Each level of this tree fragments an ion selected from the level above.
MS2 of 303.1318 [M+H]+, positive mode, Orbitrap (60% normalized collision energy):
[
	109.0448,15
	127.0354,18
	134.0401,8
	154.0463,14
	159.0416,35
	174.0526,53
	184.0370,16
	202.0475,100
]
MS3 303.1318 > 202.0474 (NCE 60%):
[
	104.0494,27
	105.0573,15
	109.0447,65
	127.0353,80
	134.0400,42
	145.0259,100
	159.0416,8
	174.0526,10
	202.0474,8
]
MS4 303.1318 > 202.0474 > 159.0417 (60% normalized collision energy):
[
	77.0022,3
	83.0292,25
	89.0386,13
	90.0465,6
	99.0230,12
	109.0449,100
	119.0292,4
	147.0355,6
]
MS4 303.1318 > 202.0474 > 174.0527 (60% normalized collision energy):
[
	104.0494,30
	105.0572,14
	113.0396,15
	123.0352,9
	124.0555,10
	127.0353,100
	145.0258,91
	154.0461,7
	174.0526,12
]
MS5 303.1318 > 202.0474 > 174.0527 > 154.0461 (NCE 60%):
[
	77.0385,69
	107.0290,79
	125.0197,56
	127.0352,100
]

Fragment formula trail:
C14H18F3N2O2+ -(C5H11NO)-> C9H7F3NO+ -(CHNO)-> C8H6F3+
C14H18F3N2O2+ -(C5H11NO)-> C9H7F3NO+ -(CO)-> C8H7F3N+ -(FH)-> C8H6F2N+
1. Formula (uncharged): C14H17F3N2O2
2. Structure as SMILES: CNc1ccc(C(F)(F)F)cc1C(=O)NC1(C)CCOC1
